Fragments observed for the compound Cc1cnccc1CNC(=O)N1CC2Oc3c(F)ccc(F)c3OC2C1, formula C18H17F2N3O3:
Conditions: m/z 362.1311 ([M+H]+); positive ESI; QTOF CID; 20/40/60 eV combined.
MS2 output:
**STRONG (>30%)** 149.0706	362.1283
**MEDIUM (5-30%)** 107.0729	106.0658	107.0764
**WEAK (<5%)** 79.0422	70.0644	81.0713
